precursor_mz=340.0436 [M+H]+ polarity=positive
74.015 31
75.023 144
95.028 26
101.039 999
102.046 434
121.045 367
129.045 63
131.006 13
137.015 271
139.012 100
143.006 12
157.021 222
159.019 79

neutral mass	339.0357
formula	C13H11ClFN5OS
groups	thioether, benzene ring, aryl fluoride, aryl chloride
smiles	c1ncnn1Cc1nnc(SCCc2c(F)cccc2Cl)o1
name	2-{[2-(2-chloro-6-fluorophenyl)ethyl]sulfanyl}-5-[(1H-1,2,4-triazol-1-yl)methyl]-1,3,4-oxadiazole
instrument	Bruker timsTOF Pro 2
collision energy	60 eV
ccs	182.5
